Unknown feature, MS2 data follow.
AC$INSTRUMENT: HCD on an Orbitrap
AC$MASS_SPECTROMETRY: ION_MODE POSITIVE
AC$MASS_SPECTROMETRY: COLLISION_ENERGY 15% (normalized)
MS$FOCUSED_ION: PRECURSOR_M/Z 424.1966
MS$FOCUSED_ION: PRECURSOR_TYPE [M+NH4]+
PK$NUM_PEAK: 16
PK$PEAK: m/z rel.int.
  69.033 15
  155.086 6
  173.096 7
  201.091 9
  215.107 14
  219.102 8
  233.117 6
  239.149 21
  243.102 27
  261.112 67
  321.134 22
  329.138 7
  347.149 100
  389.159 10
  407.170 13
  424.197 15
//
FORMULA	C21H26O8
SMILES	C=C(C)C(=O)OC1C2C(=C)C(=O)OC2CC(C)C=CC(=O)C(C)(O)C1OC(C)=O
